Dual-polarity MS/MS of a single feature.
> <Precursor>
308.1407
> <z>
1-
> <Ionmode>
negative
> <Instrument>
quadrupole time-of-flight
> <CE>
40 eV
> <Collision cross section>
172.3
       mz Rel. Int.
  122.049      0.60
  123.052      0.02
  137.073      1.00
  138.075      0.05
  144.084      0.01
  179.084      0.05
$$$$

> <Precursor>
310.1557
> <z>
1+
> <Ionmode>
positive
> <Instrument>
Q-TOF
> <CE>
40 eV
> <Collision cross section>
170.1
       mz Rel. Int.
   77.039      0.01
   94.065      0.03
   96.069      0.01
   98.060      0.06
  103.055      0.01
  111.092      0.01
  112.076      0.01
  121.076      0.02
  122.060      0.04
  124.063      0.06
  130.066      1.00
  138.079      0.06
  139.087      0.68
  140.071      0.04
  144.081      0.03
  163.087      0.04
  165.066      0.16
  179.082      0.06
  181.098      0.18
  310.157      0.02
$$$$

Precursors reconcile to 309.1480 from 308.1407 as [M-H]-; 309.1484 from 310.1557 as [M+H]+.
Question: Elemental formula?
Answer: C18H19N3O2
Question: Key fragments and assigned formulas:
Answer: from the [M-H]- precursor, 179.084 C9H11N2O2-, 137.073 C7H9N2O-, 122.049 C6H6N2O-
Question: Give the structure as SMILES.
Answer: Cc1cc(=O)n(C)cc1NC(=O)CCc1c[nH]c2ccccc12
